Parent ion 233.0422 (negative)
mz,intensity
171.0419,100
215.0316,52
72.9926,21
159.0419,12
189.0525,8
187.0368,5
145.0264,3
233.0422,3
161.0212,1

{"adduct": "[M-H]-", "candidate_formulas": "C5H10ClF3N4O (-0.2 ppm), C13H8F2O2 (+1.0 ppm), C8H6N6O3 (-2.8 ppm), C7H14Cl2F2N2 (-3.1 ppm), C10H9F3O3 (-3.9 ppm); 12 CHNOPSFCl formulas within 5 ppm", "formula": "C10H9F3O3", "precursor_ion": "C10H8F3O3-", "fragments": "215.0316 C10H6F3O2-, 189.0525 C9H8F3O-, 171.0419 C9H6F3-, 159.0419 C8H6F3-, 72.9926 C2HO3-", "groups": "carboxylic acid, alcohol, benzene ring, trifluoromethyl", "smiles": "c1cc(CC(O)C(=O)O)cc(C(F)(F)F)c1", "instrument": "Orbitrap ID-X", "collision_energy": "NCE 30"}
